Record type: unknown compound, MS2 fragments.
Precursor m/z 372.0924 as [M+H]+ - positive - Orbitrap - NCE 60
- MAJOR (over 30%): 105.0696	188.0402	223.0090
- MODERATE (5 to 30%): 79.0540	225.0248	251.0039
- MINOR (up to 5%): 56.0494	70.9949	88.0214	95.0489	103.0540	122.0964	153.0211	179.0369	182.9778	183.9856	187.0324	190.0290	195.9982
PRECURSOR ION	C19H19ClN3OS+
FRAGMENTS	251.0039 C11H8ClN2OS+; 225.0248 C10H10ClN2S+; 223.0090 C10H8ClN2S+; 188.0402 C10H8N2S+; 187.0324 C10H7N2S+; 105.0696 C8H9+; 103.0540 C8H7+; 79.0540 C6H7+
FORMULA	C19H18ClN3OS
RDBE	12
GROUPS	amide; aniline nitrogen; benzene ring; thiazole; aryl chloride
SMILES	c1ccc(Nc2nc(CC(=O)NCCc3ccccc3)cs2)cc1Cl
